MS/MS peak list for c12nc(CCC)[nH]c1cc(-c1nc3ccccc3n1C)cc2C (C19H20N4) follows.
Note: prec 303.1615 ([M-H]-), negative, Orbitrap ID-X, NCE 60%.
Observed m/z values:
strong (>30%): 259.0979 [C16H11N4-] 260.1057 [C16H12N4-] 274.1213 [C17H14N4-] 303.1606 [C19H19N4-]
medium (5-30%): 273.1136 [C17H13N4-] 275.1294 [C17H15N4-] 287.1291 [C18H15N4-] 288.1372 [C18H16N4-]
